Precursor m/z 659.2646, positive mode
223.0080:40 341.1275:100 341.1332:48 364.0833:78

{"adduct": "[2M+Na]+", "formula": "C17H19FN2O3", "precursor_ion": "C34H38F2N4NaO6+", "fragments": "341.1275 C17H19FN2NaO3+", "instrument": "Bruker timsTOF Pro 2", "collision_energy": "40 eV", "ccs": "243.1"}
